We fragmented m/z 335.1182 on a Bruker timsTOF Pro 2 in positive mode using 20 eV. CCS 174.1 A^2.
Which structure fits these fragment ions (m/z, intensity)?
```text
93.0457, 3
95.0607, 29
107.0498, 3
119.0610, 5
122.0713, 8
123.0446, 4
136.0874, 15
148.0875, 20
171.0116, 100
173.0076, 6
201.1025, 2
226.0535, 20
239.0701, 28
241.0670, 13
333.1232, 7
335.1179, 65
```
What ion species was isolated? [M+H]+. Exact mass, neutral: 334.1100. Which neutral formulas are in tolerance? C23H14N2O (+0.9 ppm), C15H18N4O3S (+2.9 ppm), C18H14F4N2 (+4.8 ppm), C14H21Cl2FN4 (-5.4 ppm); 76 CHNOPSFCl formulas within 10 ppm. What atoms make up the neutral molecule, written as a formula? C15H18N4O3S. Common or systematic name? 1-(4-methoxybenzenesulfonyl)-N-[(pyrimidin-5-yl)methyl]azetidin-3-amine. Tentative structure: COc1ccc(S(=O)(=O)N2CC(NCc3cncnc3)C2)cc1.
